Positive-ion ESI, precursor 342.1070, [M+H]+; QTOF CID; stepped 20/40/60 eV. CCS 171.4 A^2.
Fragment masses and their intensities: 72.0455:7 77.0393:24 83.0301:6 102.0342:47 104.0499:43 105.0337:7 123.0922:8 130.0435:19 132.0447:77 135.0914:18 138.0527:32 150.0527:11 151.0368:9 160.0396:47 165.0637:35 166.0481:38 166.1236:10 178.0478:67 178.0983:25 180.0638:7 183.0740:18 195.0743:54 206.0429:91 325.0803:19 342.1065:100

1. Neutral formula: C15H14F3N3O3
2. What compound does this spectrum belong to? (3S,4S)-1-[2-(2-cyanophenoxy)acetyl]-4-(trifluoromethyl)pyrrolidine-3-carboxamide
3. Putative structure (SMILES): C(Oc1ccccc1C#N)C(=O)N1CC(C(N)=O)C(C(F)(F)F)C1
